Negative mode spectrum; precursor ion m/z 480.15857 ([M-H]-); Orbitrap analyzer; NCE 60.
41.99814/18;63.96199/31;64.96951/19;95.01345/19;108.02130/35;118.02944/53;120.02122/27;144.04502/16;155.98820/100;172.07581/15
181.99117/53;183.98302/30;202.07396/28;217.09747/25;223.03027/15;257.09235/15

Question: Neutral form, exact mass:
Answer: 481.1671
Question: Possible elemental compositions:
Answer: C16H26F3N9OS2 (+1.0 ppm), C25H27N3O5S (-2.7 ppm), C23H21F2N7O3 (-3.2 ppm); 150 CHNOPSFCl formulas within 5 ppm
Question: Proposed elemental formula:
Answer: C25H27N3O5S
Question: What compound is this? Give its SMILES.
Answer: CCc1noc(NC(C)=O)c1-c1ccc(OC)c(S(=O)(=O)N2CC=C(c3ccccc3)CC2)c1
Question: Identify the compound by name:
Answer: N-(3-ETHYL-4-{4-METHOXY-3-[(4-PHENYL-1,2,3,6-TETRAHYDROPYRIDIN-1-YL)SULFONYL]PHENYL}-1,2-OXAZOL-5-YL)ACETAMIDE
